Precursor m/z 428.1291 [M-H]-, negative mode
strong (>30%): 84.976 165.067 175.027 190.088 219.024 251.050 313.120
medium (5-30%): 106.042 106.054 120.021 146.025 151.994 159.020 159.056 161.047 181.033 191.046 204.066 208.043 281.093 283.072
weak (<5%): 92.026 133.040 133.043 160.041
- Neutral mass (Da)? 429.1358
- Possible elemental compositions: C21H23N3O5S (+1.2 ppm), C16H24ClF4N5S (-3.1 ppm), C20H22F3NO6 (-8.3 ppm); 201 CHNOPSFCl formulas within 10 ppm
- Empirical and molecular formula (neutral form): C21H23N3O5S
- Major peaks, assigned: 208.043 C10H10NO2S-; 190.088 C11H12NO2-; 165.067 C8H9N2O2-; 159.056 C9H7N2O-; 159.020 C8H3N2O2-; 146.025 C8H4NO2-; 106.054 C6H6N2-; 84.976 C3HOS-
- Which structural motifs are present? amide; methoxy; carbamate; thioether; benzene ring
- Structural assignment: CCOc1ccc(C(=O)N2CSCC2C(=O)Nc2ccc(NC(=O)OC)cc2)cc1
- MS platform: Bruker timsTOF Pro 2
- Collision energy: 40 eV
- Collision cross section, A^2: 210.6
